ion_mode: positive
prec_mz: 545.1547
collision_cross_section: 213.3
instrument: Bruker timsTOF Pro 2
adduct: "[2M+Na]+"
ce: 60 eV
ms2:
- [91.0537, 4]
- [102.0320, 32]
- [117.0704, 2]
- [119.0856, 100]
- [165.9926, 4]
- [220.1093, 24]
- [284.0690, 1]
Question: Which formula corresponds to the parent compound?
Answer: C14H15NO2S
Question: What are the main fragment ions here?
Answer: 165.9926 C5H5NNaO2S+, 119.0856 C9H11+, 102.0320 C5H5NNa+, 91.0537 C7H7+
Question: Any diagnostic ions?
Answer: 91.0537 = benzyl/tropylium
Question: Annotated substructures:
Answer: sulfone, benzene ring, pyridine
Question: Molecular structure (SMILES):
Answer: Cc1ccc(CS(=O)(=O)c2ccccn2)cc1C
